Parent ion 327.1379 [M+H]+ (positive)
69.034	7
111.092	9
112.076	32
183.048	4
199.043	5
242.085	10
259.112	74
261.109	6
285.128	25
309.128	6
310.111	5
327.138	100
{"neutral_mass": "326.1300", "candidate_formulas": "C15H22N2O4S (+1.8 ppm), C12H21ClF2N4O2 (-4.6 ppm), C12H20F2N2O6 (+5.2 ppm), C15H19FN2O5 (+8.7 ppm); 53 CHNOPSFCl formulas within 10 ppm", "formula": "C15H22N2O4S", "fragments": "285.128 C13H21N2O3S+, 259.112 C11H19N2O3S+, 112.076 C6H10NO+", "smiles": "COCCc1ccc(S(=O)(=O)N2CCNC(=O)CC2C)cc1", "instrument": "Bruker timsTOF Pro 2", "collision_energy": "20 eV", "ccs": "165.9"}
